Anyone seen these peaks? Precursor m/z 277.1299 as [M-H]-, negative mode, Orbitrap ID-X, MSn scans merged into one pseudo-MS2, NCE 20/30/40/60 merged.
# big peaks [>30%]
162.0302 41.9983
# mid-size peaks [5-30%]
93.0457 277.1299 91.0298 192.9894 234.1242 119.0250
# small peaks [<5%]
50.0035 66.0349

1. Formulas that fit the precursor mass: C11H20F2N4S (-1.8 ppm), C8H18F4N4O2 (+2.1 ppm), C13H18N4O3 (-2.6 ppm); 7 CHNOPSFCl formulas within 5 ppm
2. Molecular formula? C13H18N4O3
3. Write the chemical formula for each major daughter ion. 234.1242 C12H16N3O2-; 162.0302 C7H4N3O2-; 93.0457 C5H5N2-; 91.0298 C5H3N2-; 41.9983 CNO-
4. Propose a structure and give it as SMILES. CN(CC1CCOC1)C(=O)Nc1cccc(C(N)=O)n1
